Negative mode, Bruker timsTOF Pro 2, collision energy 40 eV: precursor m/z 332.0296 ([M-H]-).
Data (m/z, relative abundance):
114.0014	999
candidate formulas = C12H16ClN3O2S2 (-1.1 ppm), C13H11N5O2S2 (+4.4 ppm), C15H9ClF5N (+7.5 ppm); 96 CHNOPSFCl formulas within 10 ppm
formula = C13H11N5O2S2
smiles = Nc1nnc(SCc2csc(-c3ccc4c(c3)OCO4)n2)[nH]1
